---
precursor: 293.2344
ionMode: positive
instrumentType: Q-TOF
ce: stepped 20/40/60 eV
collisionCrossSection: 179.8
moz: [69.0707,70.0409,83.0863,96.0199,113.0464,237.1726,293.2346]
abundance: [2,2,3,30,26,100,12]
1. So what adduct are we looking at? [M+H]+
2. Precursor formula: C16H29N4O+
3. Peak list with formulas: 237.1726 C12H21N4O+; 113.0464 C3H5N4O+; 96.0199 C3H2N3O+
4. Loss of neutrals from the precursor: C4H8 (butene) to 237.1726
5. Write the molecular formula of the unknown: C16H28N4O
6. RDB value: 5
7. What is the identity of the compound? 1-tert-butyl-N-[(1-methylcycloheptyl)methyl]-1H-1,2,4-triazole-3-carboxamide
8. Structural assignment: CC1(CNC(=O)c2ncn(C(C)(C)C)n2)CCCCCC1
